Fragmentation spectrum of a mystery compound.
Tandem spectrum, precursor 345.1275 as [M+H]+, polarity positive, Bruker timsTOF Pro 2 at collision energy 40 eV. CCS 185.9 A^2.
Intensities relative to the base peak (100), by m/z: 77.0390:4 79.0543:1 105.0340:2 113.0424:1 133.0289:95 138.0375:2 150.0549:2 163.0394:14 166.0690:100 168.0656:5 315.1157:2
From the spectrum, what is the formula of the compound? C18H20N2O3S
Which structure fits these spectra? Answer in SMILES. O=C(NCCc1nc2c(s1)CCCC2)c1ccc2c(c1)COCO2
Which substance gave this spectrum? N-[2-(4,5,6,7-tetrahydro-1,3-benzothiazol-2-yl)ethyl]-2,4-dihydro-1,3-benzodioxine-6-carboxamide
